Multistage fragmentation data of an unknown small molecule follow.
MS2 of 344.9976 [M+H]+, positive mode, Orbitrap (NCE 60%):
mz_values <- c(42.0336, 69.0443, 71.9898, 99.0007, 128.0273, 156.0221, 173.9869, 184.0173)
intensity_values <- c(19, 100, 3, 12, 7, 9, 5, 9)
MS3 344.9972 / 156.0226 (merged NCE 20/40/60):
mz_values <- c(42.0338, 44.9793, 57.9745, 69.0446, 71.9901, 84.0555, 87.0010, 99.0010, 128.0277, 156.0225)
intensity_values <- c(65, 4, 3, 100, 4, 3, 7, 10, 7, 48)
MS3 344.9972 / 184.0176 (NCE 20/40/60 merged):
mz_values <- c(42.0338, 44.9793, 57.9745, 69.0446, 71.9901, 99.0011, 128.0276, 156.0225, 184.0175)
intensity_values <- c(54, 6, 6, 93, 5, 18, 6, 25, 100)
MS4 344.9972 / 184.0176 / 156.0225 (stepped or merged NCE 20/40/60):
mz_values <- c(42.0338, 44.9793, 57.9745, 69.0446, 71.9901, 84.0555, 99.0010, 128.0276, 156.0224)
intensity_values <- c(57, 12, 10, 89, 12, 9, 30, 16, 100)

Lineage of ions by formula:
C12H11Cl2N4O2S+, minus C7H5Cl2NO gives C5H6N3OS+
C12H11Cl2N4O2S+, minus C6H5Cl2N gives C6H6N3O2S+, minus CO gives C5H6N3OS+
Elemental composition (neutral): C12H10Cl2N4O2S. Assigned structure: Cc1n[nH]c(SCC(=O)Nc2c(Cl)cccc2Cl)nc1=O.
